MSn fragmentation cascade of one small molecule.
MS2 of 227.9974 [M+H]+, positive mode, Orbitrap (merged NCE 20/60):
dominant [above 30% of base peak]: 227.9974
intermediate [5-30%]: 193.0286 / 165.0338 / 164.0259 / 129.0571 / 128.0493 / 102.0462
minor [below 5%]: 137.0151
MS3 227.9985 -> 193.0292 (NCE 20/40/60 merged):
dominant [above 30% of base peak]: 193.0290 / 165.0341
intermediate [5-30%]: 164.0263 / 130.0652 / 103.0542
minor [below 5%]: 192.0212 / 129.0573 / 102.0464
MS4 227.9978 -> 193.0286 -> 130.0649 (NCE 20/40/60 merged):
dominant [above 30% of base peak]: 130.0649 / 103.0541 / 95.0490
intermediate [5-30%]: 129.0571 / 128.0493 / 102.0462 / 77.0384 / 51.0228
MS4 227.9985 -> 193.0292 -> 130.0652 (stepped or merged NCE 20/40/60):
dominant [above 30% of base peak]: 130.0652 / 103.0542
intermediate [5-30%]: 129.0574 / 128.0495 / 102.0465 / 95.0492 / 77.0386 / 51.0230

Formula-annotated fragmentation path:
C10H8Cl2NO+ -(Cl)-> C10H8ClNO+ -(CClO)-> C9H8N+
C10H8Cl2NO+ -(Cl)-> C10H8ClNO+ -(CClO)-> C9H8N+
1. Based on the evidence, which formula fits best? C10H7Cl2NO
2. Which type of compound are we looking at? Quinolines and derivatives / Haloquinolines
3. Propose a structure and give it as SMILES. Cc1ccc2c(Cl)cc(Cl)c(O)c2n1
4. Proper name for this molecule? Chlorquinaldol
